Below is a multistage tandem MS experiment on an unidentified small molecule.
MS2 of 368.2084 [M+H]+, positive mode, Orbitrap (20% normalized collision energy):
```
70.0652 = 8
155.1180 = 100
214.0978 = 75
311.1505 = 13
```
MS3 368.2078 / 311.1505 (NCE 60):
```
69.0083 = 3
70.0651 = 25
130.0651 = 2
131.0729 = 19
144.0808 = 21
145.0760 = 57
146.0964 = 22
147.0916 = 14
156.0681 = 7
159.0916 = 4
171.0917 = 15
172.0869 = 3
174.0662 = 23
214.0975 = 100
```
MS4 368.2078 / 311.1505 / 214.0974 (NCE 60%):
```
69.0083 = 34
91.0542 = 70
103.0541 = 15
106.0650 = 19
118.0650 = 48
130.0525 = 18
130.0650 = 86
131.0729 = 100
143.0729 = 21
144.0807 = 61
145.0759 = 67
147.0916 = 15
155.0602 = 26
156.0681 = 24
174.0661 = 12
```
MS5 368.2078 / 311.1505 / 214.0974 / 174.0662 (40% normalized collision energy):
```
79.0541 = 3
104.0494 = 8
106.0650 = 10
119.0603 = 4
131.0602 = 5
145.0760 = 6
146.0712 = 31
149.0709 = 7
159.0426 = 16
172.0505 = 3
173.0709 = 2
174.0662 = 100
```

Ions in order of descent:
C20H26N5O2+, minus C3H7N gives C17H19N4O2+, minus C5H7NO gives C12H12N3O+, minus C3H4 gives C9H8N3O+
FORMULA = C20H25N5O2
SMILES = c1c(NC(=O)N2CCCC2C(=O)NC2CC2)nn(-c2ccc(C)cc2)c1C
